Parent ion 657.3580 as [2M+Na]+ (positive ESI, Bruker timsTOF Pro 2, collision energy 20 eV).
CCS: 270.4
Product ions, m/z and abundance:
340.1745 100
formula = C16H23N5O2
rdbe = 8
